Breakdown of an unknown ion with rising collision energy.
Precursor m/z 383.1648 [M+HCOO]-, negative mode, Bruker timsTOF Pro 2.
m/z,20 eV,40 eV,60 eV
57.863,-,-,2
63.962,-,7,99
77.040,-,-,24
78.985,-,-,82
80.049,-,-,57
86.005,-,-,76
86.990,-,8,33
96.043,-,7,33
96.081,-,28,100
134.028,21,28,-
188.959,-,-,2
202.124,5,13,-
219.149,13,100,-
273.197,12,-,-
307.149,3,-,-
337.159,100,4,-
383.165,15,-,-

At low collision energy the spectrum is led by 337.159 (C17H25N2O3S-); at high energy, 96.081 (C6H10N-) takes over.
{"formula": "C17H26N2O3S", "smiles": "CC(C)(C)CC(NC(=O)NCC1CS(=O)(=O)C1)c1ccccc1"}
